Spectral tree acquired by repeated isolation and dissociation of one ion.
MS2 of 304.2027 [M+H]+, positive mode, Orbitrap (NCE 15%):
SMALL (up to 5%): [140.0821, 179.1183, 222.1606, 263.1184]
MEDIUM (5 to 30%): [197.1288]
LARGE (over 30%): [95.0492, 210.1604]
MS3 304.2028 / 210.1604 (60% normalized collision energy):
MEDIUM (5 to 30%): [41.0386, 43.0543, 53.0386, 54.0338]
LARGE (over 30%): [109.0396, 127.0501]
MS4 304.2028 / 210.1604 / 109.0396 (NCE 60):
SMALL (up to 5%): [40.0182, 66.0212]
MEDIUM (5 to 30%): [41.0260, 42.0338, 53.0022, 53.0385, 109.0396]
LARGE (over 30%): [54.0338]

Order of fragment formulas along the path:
C17H26N3O2+, minus C6H6O gives C11H20N3O+, minus C6H15N gives C5H5N2O+
formula	C17H25N3O2
smiles	CCC(CC)n1nc(C(=O)N(C)Cc2ccc(C)o2)cc1C
